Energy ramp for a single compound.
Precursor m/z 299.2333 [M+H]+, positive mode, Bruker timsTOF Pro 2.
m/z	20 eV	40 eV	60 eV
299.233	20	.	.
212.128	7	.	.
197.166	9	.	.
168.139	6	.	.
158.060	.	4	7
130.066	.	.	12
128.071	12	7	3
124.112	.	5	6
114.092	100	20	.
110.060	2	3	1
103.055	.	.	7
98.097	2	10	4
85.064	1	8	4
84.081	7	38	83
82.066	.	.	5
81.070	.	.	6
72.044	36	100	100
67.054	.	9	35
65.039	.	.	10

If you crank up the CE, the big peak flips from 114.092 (C6H12NO+) to 72.044 (C3H6NO+).
From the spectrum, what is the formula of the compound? C16H30N2O3. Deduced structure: CCN(C(=O)N1CCC(OC2CCOCC2)CC1)C(C)C.
